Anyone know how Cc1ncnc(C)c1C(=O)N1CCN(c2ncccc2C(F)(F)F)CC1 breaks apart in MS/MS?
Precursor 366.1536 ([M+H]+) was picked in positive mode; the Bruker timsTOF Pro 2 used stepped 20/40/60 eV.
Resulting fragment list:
m/z  Rel. Int.  label
80.0503  8
107.0612  5
108.0452  8
135.0560  82  C7H7N2O+
137.0715  3  C7H9N2O+
169.0582  8
189.0641  15  C8H8F3N2+
230.0903  3  C10H11F3N3+
232.1064  15  C10H13F3N3+
322.1163  2
366.1539  100  C17H19F3N5O+
